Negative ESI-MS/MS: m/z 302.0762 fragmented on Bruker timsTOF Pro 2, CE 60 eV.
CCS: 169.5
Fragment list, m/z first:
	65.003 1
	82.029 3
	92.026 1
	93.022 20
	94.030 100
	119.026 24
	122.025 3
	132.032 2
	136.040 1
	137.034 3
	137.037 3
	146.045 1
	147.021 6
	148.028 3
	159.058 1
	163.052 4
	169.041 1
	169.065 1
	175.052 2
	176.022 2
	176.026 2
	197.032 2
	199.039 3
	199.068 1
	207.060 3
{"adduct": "[M-H]-", "formula": "C12H12F3N3O3", "smiles": "O=C(NC1CCN(CC(F)(F)F)C1=O)c1cncc(O)c1"}
